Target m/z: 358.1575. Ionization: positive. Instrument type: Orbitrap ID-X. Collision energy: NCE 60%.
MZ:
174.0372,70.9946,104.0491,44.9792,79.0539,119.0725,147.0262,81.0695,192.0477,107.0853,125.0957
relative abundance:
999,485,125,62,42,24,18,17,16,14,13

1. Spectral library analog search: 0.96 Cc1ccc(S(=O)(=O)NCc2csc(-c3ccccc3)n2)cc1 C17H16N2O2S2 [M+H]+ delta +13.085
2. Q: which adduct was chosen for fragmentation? [M+H]+
3. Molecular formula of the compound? C19H23N3O2S
4. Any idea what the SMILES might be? O=C(NCc1csc(-c2ccccc2)n1)NC1CCCC2OCCC12
